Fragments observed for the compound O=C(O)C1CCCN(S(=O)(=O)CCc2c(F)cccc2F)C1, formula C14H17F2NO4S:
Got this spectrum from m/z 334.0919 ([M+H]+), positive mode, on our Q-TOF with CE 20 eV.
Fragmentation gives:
141.0516 <34> <C8H7F2+>
224.1252 <17>
234.0398 <8> <C9H10F2NO2S+>
288.0865 <100> <C13H16F2NO2S+>
290.0833 <5>
316.0815 <18> <C14H16F2NO3S+>
